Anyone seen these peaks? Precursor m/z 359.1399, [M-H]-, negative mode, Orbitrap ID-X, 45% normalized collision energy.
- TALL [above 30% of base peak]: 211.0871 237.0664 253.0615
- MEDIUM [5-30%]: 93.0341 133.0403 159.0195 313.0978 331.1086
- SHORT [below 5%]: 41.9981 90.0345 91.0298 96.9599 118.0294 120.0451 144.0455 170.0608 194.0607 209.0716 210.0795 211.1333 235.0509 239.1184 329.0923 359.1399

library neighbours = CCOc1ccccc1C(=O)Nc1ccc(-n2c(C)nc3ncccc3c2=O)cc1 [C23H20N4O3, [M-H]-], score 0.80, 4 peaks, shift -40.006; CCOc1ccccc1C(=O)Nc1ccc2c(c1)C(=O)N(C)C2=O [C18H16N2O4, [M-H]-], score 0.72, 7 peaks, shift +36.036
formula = C22H20N2O3
precursor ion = C22H19N2O3-
fragments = 253.0615 C14H9N2O3-, 237.0664 C14H9N2O2-, 211.0871 C13H11N2O-
smiles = CCOc1ccccc1C(=O)Nc1cccc(NC(=O)c2ccccc2)c1
